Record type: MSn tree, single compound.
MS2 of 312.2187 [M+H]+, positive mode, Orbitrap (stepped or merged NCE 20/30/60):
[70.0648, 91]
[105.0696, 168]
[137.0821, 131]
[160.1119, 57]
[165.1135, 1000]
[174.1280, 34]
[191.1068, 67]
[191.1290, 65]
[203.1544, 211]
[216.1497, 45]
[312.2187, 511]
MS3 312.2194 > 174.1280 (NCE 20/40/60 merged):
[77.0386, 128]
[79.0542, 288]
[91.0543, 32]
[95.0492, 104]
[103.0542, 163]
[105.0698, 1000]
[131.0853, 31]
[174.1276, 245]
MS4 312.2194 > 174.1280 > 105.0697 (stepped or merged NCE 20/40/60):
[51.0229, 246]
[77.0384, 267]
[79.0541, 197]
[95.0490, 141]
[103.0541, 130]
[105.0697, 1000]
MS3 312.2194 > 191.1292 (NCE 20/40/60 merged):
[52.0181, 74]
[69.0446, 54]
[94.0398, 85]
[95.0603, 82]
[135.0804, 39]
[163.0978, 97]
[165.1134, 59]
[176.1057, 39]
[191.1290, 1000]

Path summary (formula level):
C18H26N5+ -(C6H10N4)-> C12H16N+ -(C4H7N)-> C8H9+
C18H26N5+ -(C8H11N)-> C10H15N4+
{"formula": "C18H25N5", "smiles": "CCNc1ccnc(N2CCN(CCc3ccccc3)CC2)n1", "name": "N-ethyl-2-[4-(2-phenylethyl)piperazin-1-yl]pyrimidin-4-amine"}
